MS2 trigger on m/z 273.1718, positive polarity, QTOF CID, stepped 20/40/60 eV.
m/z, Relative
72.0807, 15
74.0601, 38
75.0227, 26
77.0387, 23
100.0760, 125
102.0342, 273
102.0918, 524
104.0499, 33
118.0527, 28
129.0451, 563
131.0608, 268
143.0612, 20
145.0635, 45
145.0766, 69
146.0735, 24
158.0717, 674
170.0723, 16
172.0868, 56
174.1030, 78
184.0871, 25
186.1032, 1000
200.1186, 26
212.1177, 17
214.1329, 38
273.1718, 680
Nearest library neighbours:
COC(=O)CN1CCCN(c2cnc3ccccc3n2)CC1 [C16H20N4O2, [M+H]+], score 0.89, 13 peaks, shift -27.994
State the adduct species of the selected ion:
[M+H]+
Top-ranked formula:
C15H20N4O
Fragment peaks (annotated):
186.1032 C11H12N3+, 174.1030 C10H12N3+, 172.0868 C10H10N3+, 158.0717 C9H8N3+, 131.0608 C8H7N2+, 129.0451 C8H5N2+, 102.0918 C5H12NO+, 100.0760 C5H10NO+
SMILES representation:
OCCN1CCCN(c2cnc3ccccc3n2)CC1
Name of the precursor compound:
2-[4-(quinoxalin-2-yl)-1,4-diazepan-1-yl]ethan-1-ol
